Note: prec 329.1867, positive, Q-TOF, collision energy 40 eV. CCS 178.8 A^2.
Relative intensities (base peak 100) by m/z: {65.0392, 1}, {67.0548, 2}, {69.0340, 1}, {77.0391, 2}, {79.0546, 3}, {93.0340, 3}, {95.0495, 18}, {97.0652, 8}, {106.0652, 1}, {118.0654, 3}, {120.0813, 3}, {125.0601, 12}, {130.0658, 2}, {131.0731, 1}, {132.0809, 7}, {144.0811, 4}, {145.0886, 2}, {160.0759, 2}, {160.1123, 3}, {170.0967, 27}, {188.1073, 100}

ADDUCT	[M+H]+
FORMULA	C19H24N2O3
FRAGMENTS	188.1073 C12H14NO+, 170.0967 C12H12N+, 95.0495 C6H7O+
SMILES	COCC(NC(C)c1cccc(N2CCCC2=O)c1)c1ccco1
